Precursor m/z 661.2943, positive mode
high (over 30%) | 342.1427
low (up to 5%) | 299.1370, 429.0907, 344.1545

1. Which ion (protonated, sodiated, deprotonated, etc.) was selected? [2M+Na]+
2. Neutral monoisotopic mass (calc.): 319.1532
3. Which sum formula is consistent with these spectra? C16H21N3O4
4. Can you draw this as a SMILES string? CC(NC(N)=O)C(=O)N1CCCC1c1cccc2c1OCCO2
5. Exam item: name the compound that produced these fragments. {1-[2-(2,3-dihydro-1,4-benzodioxin-5-yl)pyrrolidin-1-yl]-1-oxopropan-2-yl}urea
6. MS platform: Bruker timsTOF Pro 2
7. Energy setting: stepped 20/40/60 eV
8. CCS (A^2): 249.2
